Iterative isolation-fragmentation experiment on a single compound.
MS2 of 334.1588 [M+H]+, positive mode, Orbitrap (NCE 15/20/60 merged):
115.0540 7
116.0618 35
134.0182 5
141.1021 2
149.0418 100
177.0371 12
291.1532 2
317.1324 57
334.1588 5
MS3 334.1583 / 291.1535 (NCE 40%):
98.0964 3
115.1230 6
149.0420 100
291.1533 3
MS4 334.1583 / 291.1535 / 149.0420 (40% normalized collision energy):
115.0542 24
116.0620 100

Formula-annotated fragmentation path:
C17H24N3O2S+, minus CHNO gives C16H23N2OS+, minus C7H14N2O gives C9H9S+
- Suggest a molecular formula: C17H23N3O2S
- Suggested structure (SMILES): c12ccccc1C(C(=O)N1CCCC(CNC(N)=O)C1)CCS2
